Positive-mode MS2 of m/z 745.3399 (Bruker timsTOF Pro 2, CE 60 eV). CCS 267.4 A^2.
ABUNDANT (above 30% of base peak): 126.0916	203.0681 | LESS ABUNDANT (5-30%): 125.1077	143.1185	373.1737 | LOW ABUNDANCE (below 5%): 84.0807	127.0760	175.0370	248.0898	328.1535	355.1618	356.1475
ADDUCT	[2M+H]+
NEUTRAL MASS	372.1661
FORMULA	C18H23F3N2O3
PRECURSOR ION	C36H47F6N4O6+
FRAGMENTS	373.1737 C18H24F3N2O3+, 203.0681 C10H10F3O+, 126.0916 C7H12NO+
SMILES	CC(C)(C(=O)NC1CCC(=O)NC1(C)C)c1ccc(OC(F)(F)F)cc1
NAME	N-(2,2-dimethyl-6-oxopiperidin-3-yl)-2-methyl-2-[4-(trifluoromethoxy)phenyl]propanamide
